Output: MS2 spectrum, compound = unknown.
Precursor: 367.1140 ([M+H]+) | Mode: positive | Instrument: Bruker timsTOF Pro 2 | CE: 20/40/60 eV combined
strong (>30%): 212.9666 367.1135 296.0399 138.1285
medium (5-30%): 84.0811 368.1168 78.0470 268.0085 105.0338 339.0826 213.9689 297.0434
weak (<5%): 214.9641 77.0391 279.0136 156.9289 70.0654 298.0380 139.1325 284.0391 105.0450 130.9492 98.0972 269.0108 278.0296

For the [M+H]+ case the neutral comes to 367.1140 - 1.0073 = 366.1067 Da.
Elemental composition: C16H23BrN4O, +3.3 ppm, RDBE 7.
Identify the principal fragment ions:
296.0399 C12H15BrN3O+, loss of pyrrolidine (C4H9N)
212.9666 C7H6BrN2O+, loss of C9H18N2
138.1285 C9H16N+, loss of C7H8BrN3O
84.0811 C5H10N+, loss of C11H14BrN3O
78.0470 C6H6+, loss of C10H18BrN4O
Assign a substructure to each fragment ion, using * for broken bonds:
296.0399 *C1CCN(C(=O)c2[nH]nc(C3CC3)c2Br)C1C
212.9666 *C(=O)c1[nH]nc(C2CC2)c1Br
138.1285 *CCC(C(*)C)N1CCCC1
Best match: Brc1c(C2CC2)n[nH]c1C(=O)N1CCC(N2CCCC2)C1C [C16H23BrN4O]
